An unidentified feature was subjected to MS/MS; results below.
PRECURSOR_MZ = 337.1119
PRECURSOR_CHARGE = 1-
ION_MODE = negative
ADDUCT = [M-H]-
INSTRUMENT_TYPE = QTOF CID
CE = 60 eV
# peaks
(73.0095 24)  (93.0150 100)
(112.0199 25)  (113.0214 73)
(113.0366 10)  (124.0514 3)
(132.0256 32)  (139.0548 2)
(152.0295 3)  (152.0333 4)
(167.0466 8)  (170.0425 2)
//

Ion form [M-H]-; neutral M computed as 337.1119 + 1.0073 = 338.1192.
Of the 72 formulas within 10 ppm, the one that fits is C15H16F2N4O3 (+0.4 ppm, RDBE 9).
Sub-formulas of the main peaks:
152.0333 C8H4F2N-, loss of C7H11N3O3
132.0256 C8H3FN-, loss of C7H12FN3O3
124.0514 C5H6N3O-, loss of C10H9F2NO2
113.0214 C6H3F2-, loss of C9H12N4O3
93.0150 C6H2F-, loss of C9H13FN4O3
Likely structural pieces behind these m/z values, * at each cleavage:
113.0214 *c1cc(F)cc(F)c1
Conclusion: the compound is Cc1noc(C(C)N(C)C(=O)CNC(=O)c2cc(F)cc(F)c2)n1, formula C15H16F2N4O3.
